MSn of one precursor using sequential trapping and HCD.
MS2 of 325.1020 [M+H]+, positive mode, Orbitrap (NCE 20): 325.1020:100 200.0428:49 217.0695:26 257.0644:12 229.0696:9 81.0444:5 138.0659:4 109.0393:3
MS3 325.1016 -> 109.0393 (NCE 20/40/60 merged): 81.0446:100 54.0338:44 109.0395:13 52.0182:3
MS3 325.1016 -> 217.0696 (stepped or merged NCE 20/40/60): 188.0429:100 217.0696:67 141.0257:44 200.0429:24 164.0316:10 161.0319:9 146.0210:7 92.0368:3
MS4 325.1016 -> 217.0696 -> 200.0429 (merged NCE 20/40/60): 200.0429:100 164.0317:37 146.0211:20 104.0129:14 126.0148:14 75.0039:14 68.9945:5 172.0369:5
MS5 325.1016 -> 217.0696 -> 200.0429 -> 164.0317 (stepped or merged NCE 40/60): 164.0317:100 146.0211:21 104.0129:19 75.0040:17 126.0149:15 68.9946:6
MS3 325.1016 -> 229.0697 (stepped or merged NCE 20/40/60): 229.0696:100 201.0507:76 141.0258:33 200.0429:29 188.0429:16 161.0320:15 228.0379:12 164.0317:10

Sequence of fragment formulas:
C13H12F3N6O+ -(C8H7F3N4)-> C5H5N2O+
C13H12F3N6O+ -(C5H4N2O)-> C8H8F3N4+ -(H3N)-> C8H5F3N3+
C13H12F3N6O+ -(C4H4N2O)-> C9H8F3N4+
- Predicted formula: C13H11F3N6O
- Inferred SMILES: O=C(Cn1ccnc1)NCc1nnc2cc(C(F)(F)F)ccn12
